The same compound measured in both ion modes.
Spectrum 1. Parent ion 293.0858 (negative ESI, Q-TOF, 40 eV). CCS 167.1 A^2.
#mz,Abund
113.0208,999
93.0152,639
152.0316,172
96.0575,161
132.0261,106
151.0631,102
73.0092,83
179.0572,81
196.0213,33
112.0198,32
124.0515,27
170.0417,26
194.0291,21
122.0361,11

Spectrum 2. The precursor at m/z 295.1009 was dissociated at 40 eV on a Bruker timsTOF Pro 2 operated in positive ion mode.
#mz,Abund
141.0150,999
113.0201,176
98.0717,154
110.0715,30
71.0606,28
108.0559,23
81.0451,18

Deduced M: 294.0931 from 293.0858 as [M-H]-, 294.0936 from 295.1009 as [M+H]+.
formula	C13H12F2N4O2
fragments	from the [M+H]+ precursor, 141.0150 C7H3F2O+; 113.0201 C6H3F2+; 110.0715 C5H8N3+; 98.0717 C4H8N3+
smiles	Cn1cc(NC(=O)CNC(=O)c2cc(F)cc(F)c2)cn1
